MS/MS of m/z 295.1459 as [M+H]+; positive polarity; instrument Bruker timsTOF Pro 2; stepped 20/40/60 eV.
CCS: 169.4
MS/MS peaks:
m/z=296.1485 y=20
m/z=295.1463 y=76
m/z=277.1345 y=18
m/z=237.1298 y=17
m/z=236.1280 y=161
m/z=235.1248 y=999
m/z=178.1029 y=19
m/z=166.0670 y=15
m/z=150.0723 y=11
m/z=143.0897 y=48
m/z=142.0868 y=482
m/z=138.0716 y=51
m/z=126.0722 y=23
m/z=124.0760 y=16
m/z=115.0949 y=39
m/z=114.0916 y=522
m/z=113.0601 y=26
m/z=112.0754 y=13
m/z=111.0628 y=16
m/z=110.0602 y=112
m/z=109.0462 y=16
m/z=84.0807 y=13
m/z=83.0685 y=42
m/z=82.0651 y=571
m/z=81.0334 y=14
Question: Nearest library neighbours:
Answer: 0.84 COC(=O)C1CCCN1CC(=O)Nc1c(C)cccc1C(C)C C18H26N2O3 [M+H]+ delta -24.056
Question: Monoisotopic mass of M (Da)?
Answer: 294.1380
Question: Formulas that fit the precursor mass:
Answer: C15H19FN2O3 (+2.2 ppm), C12H24Cl2N4 (+2.8 ppm), C15H22N2O2S (-5.4 ppm), C15H19F5 (-7.0 ppm); 25 CHNOPSFCl formulas within 10 ppm
Question: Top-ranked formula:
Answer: C15H19FN2O3
Question: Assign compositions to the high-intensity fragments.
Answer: 235.1248 C13H16FN2O+; 114.0916 C6H12NO+; 82.0651 C5H8N+
Question: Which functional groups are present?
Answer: ester; amide; methoxy; secondary amine; benzene ring; aryl fluoride
Question: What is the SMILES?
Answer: COC(=O)C1(NCC(=O)Nc2ccc(C)c(F)c2)CCC1
